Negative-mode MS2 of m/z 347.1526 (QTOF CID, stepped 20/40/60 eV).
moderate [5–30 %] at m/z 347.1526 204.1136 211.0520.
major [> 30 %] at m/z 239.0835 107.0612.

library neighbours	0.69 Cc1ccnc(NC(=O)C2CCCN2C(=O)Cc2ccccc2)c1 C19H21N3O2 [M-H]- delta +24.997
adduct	[M-H]-
neutral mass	348.1586
candidate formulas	C19H25ClN2O2 (-1.7 ppm), C14H22F2N4O4 (-3.0 ppm), C11H22FN8O2P (+3.3 ppm), C20H20N4O2 (+3.6 ppm), C10H26FN4O6P (+7.1 ppm); 58 CHNOPSFCl formulas within 10 ppm
formula	C20H20N4O2
smiles	Cc1cccc(NC(=O)C2CCCN2C(=O)c2cccc3[nH]ccc23)n1
